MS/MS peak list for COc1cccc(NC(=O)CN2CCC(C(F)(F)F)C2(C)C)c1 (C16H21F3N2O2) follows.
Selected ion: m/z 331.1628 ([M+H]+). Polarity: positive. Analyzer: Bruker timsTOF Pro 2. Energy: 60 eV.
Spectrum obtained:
m/z	Abund	ion
111.061	1.00	C7H8F+
109.045	0.78
91.055	0.74	C7H7+
160.094	0.67	C8H12F2N+
140.088	0.62	C8H11FN+
180.100	0.43	C8H13F3N+
93.070	0.39	C7H9+
77.039	0.39	C6H5+
Collision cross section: 173.9
